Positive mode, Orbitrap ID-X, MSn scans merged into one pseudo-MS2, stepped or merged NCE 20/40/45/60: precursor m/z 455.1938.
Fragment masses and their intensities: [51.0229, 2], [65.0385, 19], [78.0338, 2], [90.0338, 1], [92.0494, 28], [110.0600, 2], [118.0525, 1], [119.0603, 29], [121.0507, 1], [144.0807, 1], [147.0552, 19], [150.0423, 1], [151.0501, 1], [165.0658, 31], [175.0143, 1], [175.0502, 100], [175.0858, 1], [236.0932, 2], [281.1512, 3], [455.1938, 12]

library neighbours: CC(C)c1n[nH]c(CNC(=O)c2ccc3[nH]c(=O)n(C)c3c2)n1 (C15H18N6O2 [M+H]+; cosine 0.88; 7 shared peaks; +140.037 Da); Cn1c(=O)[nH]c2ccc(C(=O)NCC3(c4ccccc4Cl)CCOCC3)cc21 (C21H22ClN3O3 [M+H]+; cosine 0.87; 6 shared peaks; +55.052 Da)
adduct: [M+H]+
formula: C24H22N8O2
fragments: 175.0502 C9H7N2O2+; 119.0603 C7H7N2+; 92.0494 C6H6N+
groups: amide, aniline nitrogen, benzene ring, imidazole, pyrazole, pyrimidine
smiles: Cn1c(=O)[nH]c2ccc(C(=O)NCCC3CN(c4ncnc5[nH]ncc45)c4ccccc43)cc21
